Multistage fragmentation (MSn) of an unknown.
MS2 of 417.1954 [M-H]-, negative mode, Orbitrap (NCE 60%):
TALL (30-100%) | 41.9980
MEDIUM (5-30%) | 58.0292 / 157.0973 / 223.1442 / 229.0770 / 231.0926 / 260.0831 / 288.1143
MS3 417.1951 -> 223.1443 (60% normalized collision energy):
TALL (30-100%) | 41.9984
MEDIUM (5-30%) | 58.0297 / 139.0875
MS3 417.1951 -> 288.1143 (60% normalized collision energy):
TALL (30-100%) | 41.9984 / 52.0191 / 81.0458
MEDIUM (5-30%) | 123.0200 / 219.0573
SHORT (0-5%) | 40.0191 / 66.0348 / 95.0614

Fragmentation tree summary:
C21H26FN4O4- -(C9H7FN2O2)-> C12H19N2O2-
formula: C21H27FN4O4
smiles: O=C(CN1CCC2(CC1)NC(=O)N(Cc1ccc(F)cc1)C2=O)NCC1CCCO1
